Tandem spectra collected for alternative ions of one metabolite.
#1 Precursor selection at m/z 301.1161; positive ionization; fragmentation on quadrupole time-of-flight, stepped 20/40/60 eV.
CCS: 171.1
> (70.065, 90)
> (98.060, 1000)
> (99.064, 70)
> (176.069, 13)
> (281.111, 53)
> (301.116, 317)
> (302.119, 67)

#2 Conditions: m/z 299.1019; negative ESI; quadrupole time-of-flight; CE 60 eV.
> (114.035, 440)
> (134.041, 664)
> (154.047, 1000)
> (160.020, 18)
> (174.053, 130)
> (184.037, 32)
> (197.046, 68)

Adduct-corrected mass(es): 300.1088 from 301.1161 as [M+H]+, 300.1092 from 299.1019 as [M-H]-.
1. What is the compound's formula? C14H15F3N2O2
2. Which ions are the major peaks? from the [M-H]- precursor, 197.046 C10H6F3N-; 174.053 C8H7F3N-; 154.047 C8H6F2N-; 134.041 C8H5FN-; 114.035 C8H4N-
3. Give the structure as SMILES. Cc1c(NC(=O)C2CCCC(=O)N2)cccc1C(F)(F)F
4. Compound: (2R)-N-[2-methyl-3-(trifluoromethyl)phenyl]-6-oxopiperidine-2-carboxamide
